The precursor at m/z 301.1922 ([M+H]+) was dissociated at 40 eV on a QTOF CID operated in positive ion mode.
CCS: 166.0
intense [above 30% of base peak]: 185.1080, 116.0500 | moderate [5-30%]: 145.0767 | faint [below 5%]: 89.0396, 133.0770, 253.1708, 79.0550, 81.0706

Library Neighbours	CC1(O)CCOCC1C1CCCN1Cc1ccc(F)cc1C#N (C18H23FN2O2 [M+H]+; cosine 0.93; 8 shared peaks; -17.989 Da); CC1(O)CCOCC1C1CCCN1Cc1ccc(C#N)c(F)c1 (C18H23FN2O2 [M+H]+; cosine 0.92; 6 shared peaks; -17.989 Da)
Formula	C18H24N2O2
Smiles	CC1(O)CCOCC1C1CCCN1Cc1ccccc1C#N
Name	2-{[2-(4-hydroxy-4-methyloxan-3-yl)pyrrolidin-1-yl]methyl}benzonitrile
